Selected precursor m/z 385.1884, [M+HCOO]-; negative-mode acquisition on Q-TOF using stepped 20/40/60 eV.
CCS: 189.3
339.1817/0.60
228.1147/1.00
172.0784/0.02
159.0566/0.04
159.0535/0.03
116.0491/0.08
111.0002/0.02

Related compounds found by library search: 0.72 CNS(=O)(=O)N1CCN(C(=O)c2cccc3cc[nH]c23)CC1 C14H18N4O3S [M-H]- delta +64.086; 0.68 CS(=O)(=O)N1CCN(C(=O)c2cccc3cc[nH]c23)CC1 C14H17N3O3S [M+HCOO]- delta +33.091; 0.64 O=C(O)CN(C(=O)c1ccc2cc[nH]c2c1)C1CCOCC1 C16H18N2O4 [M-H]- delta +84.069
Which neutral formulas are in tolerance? C19H24N4O2 (+0.8 ppm), C12H24N10S (-1.2 ppm), C16H28ClF3N2 (+2.6 ppm); 38 CHNOPSFCl formulas within 10 ppm
Molecular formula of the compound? C19H24N4O2
Structure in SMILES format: c1ccc2cc[nH]c2c1C(=O)N1CCN(CCC(=O)NC2CC2)CC1
Name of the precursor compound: N-cyclopropyl-3-[4-(1H-indole-7-carbonyl)piperazin-1-yl]propanamide
